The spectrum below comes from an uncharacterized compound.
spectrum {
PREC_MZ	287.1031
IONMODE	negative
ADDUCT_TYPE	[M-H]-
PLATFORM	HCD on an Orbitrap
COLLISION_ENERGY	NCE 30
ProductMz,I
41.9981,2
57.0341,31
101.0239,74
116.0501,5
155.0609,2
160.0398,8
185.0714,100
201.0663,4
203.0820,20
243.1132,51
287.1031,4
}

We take [M-H]-, so the intact neutral weighs 287.1031 + 1.0073 = 288.1104 Da.
5 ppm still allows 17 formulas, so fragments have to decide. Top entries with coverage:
C9H17N6O3P +1.4 ppm, 83%
C15H16N2O4 -2.2 ppm, 100%
C8H13FN8O3 +3.2 ppm, 83%
C7H18ClFN6O3 -3.2 ppm, 97%
C8H22ClN4O3P -5.0 ppm, 46%
C15H16N2O4 accounts for the largest share of fragment intensity and is selected (-2.2 ppm, RDBE 9).
Explained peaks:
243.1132 C14H15N2O2-, loss of carbon dioxide (CO2)
203.0820 C11H11N2O2-, loss of C4H4O2
201.0663 C11H9N2O2-, loss of C4H6O2
185.0714 C11H9N2O-, loss of C4H6O3
116.0501 C8H6N-, loss of C7H9NO4
101.0239 C4H5O3-, loss of C11H10N2O
57.0341 C3H5O-, loss of C12H10N2O3
Explained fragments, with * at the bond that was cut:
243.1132 *CC1COCCN1C(=O)c1cccc2cc[nH]c12
203.0820 *OCCN(*)C(=O)c1cccc2cc[nH]c12
201.0663 *OCCN(*)C(=O)c1cccc2cc[nH]c12
185.0714 *CCN(*)C(=O)c1cccc2cc[nH]c12
Answer: C15H16N2O4, O=C(O)CC1COCCN1C(=O)c1cccc2cc[nH]c12
